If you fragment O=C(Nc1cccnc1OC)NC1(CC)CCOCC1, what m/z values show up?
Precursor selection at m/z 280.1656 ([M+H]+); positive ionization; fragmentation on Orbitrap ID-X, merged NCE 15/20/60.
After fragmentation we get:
55.0540 60
67.0540 33
69.0697 64
82.0523 64
95.0854 44
110.0473 999
113.0961 103
123.0552 32
125.0709 901
130.1227 67
136.0267 135
151.0502 196
168.0768 836
280.1658 226
